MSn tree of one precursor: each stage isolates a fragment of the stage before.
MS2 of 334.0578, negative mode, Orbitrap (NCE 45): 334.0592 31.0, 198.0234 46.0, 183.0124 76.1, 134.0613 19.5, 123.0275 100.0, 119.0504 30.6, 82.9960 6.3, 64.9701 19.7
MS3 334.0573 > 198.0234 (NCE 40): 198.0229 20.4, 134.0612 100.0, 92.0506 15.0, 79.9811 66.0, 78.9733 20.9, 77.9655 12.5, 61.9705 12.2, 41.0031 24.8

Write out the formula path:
C16H16NO3S2- -(C8H8S)-> C8H8NO3S-
Q: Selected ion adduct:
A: [M-H]-
Q: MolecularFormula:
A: C16H17NO3S2
Q: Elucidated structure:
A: CC(=O)c1cccc(S(=O)(=O)NCC2(c3cccs3)CC2)c1
